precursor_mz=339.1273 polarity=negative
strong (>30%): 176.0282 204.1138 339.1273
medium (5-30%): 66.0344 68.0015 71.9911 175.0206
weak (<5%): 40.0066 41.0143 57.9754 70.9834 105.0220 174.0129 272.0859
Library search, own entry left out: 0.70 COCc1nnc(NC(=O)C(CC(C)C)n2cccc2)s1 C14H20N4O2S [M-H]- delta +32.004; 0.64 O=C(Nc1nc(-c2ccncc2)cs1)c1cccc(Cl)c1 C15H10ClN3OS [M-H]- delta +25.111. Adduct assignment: [M-H]-. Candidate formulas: C11H17FN10S (+1.0 ppm), C16H22FN2O3P (-1.9 ppm), C11H25N4O4PS (+3.4 ppm), C18H20N4OS (-3.5 ppm), C19H26Cl2O (-4.4 ppm); 32 CHNOPSFCl formulas within 5 ppm. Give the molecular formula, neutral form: C18H20N4OS. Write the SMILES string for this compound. CC(C)CC(C(=O)Nc1nc(-c2cccnc2)cs1)n1cccc1. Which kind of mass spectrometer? Orbitrap ID-X, MSn scans merged into one pseudo-MS2. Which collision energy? stepped or merged NCE 20/40/45/60.
